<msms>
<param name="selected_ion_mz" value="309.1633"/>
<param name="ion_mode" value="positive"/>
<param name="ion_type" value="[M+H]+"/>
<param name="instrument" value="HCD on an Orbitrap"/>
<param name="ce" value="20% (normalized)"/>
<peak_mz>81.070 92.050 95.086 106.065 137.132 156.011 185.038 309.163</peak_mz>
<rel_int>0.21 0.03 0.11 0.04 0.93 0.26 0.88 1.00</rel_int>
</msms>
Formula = C16H24N2O2S
Precursor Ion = C16H25N2O2S+
Fragments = 185.038 C7H9N2O2S+; 156.011 C6H6NO2S+; 137.132 C10H17+
Groups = aniline nitrogen, sulfonamide, benzene ring, pyrrolidine
Smiles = CC1(C)CC2CC(C)(CN2S(=O)(=O)c2cccc(N)c2)C1
